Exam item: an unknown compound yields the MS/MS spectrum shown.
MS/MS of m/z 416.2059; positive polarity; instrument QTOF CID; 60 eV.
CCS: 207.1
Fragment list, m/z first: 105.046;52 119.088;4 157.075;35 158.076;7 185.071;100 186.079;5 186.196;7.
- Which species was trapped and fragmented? [M+Na]+
- Assigned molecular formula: C22H27N5O2
- Annotated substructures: amide; pyridine; imidazole
- Which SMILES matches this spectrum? CC(C)c1nc(C2CCCCCN2C(=O)c2nc(C3CC3)n3ccccc23)no1
